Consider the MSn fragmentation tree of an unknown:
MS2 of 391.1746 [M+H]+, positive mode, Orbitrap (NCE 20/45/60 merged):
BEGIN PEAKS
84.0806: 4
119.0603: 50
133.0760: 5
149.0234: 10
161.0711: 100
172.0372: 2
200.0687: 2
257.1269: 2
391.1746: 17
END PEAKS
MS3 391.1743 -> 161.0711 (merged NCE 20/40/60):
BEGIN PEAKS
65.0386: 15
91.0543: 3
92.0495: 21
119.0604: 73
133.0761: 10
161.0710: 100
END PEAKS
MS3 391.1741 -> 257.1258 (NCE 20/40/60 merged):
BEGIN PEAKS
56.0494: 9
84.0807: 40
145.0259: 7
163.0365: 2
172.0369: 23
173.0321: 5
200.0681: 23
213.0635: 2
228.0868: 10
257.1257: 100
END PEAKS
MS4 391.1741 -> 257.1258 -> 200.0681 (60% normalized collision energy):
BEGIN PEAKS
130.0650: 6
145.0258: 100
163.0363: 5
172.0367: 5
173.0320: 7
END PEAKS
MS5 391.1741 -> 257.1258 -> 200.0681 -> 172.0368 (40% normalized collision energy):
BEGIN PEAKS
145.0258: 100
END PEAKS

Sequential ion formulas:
C20H22F3N4O+ -(C11H13F3N2)-> C9H9N2O+
C20H22F3N4O+ -(C7H6N2O)-> C13H16F3N2+ -(C3H7N)-> C10H9F3N+ -(C2H4)-> C8H5F3N+
Question: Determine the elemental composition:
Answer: C20H21F3N4O
Question: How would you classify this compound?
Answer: Diazinanes / Piperazines
Question: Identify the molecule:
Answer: Flibanserin
Question: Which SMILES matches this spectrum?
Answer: O=c1[nH]c2ccccc2n1CCN1CCN(c2cccc(C(F)(F)F)c2)CC1
